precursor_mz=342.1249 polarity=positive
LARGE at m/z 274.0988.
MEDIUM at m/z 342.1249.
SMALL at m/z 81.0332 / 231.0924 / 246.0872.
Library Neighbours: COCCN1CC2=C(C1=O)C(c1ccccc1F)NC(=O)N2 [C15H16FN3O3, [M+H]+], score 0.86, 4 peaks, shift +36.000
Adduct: [M+H]+
Candidate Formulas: C18H16FN3O3 (+0.2 ppm), C15H21Cl2N5 (+0.7 ppm), C14H15N9S (+1.5 ppm), C13H19F4N3OS (-2.6 ppm); 33 CHNOPSFCl formulas within 5 ppm
Formula: C18H16FN3O3
Smiles: CN1C(=O)NC(c2ccc(F)cc2)C2=C1CN(Cc1ccco1)C2=O
Instrument: Orbitrap ID-X
Collision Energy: NCE 15%
